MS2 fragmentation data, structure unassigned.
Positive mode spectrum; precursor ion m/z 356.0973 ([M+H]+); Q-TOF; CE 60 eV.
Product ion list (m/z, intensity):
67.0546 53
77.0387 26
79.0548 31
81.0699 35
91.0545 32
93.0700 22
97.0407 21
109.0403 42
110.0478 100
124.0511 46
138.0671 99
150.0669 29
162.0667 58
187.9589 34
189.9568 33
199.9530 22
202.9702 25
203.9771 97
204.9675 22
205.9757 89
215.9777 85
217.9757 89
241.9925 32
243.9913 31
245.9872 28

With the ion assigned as [M+H]+, the free molecule has mass 356.0973 - 1.0073 = 355.0900.
The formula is C15H22BrN3O2 (+1.4 ppm, RDBE 6).
Interpreting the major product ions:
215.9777 C6H7BrN3O+, loss of C9H16O
203.9771 C5H7BrN3O+, loss of C10H16O
162.0667 C8H8N3O+, loss of C7H15BrO
138.0671 C6H8N3O+, loss of C9H15BrO
124.0511 C5H6N3O+, loss of C10H17BrO
110.0478 C5H6N2O+, loss of C10H17BrNO
67.0546 C5H7+, loss of C10H16BrN3O2
This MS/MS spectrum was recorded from C1(C2CC(O)CN2c2cnn(C)c(=O)c2Br)CCCCC1, which has the formula C15H22BrN3O2.
